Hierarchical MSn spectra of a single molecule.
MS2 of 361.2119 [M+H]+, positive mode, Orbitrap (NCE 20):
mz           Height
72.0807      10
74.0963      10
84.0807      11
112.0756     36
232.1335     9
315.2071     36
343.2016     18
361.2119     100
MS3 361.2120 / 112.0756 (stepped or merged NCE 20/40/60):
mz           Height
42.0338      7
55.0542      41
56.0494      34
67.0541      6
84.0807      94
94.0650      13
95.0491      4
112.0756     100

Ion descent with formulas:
C20H29N2O4+, minus C14H19NO3 gives C6H10NO+
1. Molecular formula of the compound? C20H28N2O4
2. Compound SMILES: CC(C)N(C)C(=O)C1CCN(C(=O)CCc2ccc(C(=O)O)cc2)CC1
